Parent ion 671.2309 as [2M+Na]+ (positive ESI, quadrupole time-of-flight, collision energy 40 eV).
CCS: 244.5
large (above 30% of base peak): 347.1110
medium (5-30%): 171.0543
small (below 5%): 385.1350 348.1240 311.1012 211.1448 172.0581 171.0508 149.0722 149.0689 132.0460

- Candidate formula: C17H16N4O3
- Which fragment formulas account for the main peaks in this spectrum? 347.1110 C17H16N4NaO3+; 171.0543 C10H7N2O+; 149.0722 C8H9N2O+
- What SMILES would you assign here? COc1ccc(-c2nc(CNc3ccccc3C(N)=O)no2)cc1
